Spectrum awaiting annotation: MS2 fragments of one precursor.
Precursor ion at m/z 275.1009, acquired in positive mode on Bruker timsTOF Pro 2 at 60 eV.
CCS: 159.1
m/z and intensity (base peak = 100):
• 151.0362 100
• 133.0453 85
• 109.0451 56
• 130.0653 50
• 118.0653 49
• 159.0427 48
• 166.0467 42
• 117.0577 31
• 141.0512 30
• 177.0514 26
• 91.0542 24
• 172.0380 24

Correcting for [M+H]+, the parent compound comes out at 275.1009 - 1.0073 = 274.0936 Da.
At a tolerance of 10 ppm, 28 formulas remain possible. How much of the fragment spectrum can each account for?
C8H15N6O3P -2.6 ppm, 86%
C12H13F3N2O2 +2.6 ppm, 95%
C10H10N8O2 +3.5 ppm, 90%
C15H12F2N2O +6.8 ppm, 87%
Under C12H13F3N2O2, m/z 109.0451 reads as C7H6F+; under C10H10N8O2 it has no valid formula.
Of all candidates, C12H13F3N2O2 explains the product ions best (+2.6 ppm, RDBE 6).
Annotated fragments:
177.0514 C11H7F2+, loss of CH7FN2O2
172.0380 C8H5F3N+, loss of C4H9NO2
166.0467 C9H6F2N+, loss of C3H8FNO2
159.0427 C8H6F3+, loss of C4H8N2O2
141.0512 C8H7F2+, loss of C4H7FN2O2
133.0453 C9H6F+, loss of C3H8F2N2O2
130.0653 C9H8N+, loss of C3H6F3NO2
109.0451 C7H6F+, loss of C5H8F2N2O2
91.0542 C7H7+, loss of C5H7F3N2O2; benzyl/tropylium
Parts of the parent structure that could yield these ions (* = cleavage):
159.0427 *C(*)c1ccc(C(F)(F)F)cc1
The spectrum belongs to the C12H13F3N2O2 compound NC(=O)N1CCOC(c2ccc(C(F)(F)F)cc2)C1.
